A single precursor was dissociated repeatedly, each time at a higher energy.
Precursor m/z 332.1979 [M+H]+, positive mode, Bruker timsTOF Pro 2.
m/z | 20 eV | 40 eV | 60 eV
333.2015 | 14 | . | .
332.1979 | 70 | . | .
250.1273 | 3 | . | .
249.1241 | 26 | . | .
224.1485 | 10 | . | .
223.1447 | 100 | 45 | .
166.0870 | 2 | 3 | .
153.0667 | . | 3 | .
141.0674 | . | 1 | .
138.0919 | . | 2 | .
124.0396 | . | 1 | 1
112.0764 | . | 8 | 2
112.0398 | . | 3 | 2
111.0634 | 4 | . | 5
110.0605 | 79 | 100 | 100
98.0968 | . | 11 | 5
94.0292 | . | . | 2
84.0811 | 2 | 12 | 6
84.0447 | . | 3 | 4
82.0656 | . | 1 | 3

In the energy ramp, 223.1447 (C12H19N2O2+) starts as the base peak and 110.0605 (C6H8NO+) ends as it.
fragments: 249.1241 C13H17N2O3+; 223.1447 C12H19N2O2+; 110.0605 C6H8NO+; 98.0968 C6H12N+; 84.0811 C5H10N+
formula: C18H25N3O3
smiles: CCN1CC(C(=O)N2CCC(Oc3ccncc3C)CC2)CC1=O
